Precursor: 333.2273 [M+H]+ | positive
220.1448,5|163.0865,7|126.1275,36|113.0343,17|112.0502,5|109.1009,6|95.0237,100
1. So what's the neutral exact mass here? 332.2212
2. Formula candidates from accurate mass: C13H28F4N4O (+0.3 ppm), C13H29ClN8 (-1.0 ppm), C18H28N4O2 (-3.6 ppm); 9 CHNOPSFCl formulas within 5 ppm
3. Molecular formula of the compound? C18H28N4O2
4. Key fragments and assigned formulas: 220.1448 C12H18N3O+; 163.0865 C9H11N2O+; 126.1275 C8H16N+; 113.0343 C4H5N2O2+; 112.0502 C4H6N3O+; 109.1009 C8H13+; 95.0237 C4H3N2O+
5. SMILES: CC1(C)CCC(NC(=O)c2ccnn2C2CCCC2)(C(N)=O)CC1
6. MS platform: Orbitrap ID-X
7. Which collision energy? NCE 60%
